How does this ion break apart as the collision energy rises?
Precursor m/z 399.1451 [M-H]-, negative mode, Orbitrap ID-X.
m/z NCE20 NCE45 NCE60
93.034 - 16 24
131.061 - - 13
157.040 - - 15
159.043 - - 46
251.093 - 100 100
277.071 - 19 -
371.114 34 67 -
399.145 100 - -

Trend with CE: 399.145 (C23H19N4O3-) dominant early, 251.093 (C14H11N4O-) dominant late.
Question: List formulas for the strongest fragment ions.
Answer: 371.114 C21H15N4O3-; 277.071 C15H9N4O2-; 251.093 C14H11N4O-; 159.043 C8H5N3O-; 93.034 C6H5O-
Question: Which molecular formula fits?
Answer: C23H20N4O3
Question: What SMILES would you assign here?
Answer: CCOc1ccccc1C(=O)Nc1ccc(-n2c(C)nc3ncccc3c2=O)cc1
